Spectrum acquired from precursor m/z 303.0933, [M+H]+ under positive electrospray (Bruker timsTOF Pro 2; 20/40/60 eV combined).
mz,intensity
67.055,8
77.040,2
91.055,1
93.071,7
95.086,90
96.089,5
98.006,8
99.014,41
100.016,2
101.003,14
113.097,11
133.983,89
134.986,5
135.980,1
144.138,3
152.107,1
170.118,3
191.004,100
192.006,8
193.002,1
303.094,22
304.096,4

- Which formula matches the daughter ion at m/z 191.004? C6H8ClN2OS+
- Assign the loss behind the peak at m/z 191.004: C7H12O
- Which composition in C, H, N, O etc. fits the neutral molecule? C13H19ClN2O2S
- Structural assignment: CN(C(=O)Nc1ccsc1Cl)C1CCC(CO)CC1
